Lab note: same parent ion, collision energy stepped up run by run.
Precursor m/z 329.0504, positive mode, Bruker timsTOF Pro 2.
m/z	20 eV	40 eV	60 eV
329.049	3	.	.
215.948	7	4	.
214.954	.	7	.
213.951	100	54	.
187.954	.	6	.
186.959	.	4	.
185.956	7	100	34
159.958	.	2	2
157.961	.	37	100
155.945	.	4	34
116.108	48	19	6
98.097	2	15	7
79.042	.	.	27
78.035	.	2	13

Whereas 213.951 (C7H5BrNO2+) is the most intense fragment under gentle conditions, 157.961 (C5H5BrN+) prevails under harsh ones.
{"adduct": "[M+H]+", "formula": "C13H17BrN2O3", "smiles": "N1(C(=O)Cn2cc(Br)ccc2=O)CCCC(O)CC1"}
